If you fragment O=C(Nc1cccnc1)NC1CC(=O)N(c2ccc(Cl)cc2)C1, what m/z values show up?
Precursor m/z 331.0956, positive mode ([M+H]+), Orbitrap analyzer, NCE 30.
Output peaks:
strong (>30%): 194.0369 121.0397
medium (5-30%): 138.0663 95.0604 331.0958
weak (<5%): 211.0636 137.0711 195.0323
